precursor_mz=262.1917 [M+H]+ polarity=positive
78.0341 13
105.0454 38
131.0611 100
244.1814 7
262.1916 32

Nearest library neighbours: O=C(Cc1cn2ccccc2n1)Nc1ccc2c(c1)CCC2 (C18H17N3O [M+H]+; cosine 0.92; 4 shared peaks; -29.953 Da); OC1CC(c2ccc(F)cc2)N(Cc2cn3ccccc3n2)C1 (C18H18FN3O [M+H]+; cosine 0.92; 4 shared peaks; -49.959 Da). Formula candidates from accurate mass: C15H23N3O (+1.2 ppm), C13H28NO2P (-5.1 ppm), C14H28ClNO (-5.8 ppm), C8H20FN9 (+7.1 ppm); 5 CHNOPSFCl formulas within 10 ppm. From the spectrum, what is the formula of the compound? C15H23N3O. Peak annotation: 244.1814 C15H22N3+, 131.0611 C8H7N2+. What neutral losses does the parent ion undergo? H2O (water) to 244.1814. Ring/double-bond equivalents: 6. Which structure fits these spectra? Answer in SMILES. CC(C)(C)CC(O)CNCc1cn2ccccc2n1. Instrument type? Bruker timsTOF Pro 2. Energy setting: 20/40/60 eV combined. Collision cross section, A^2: 165.3.
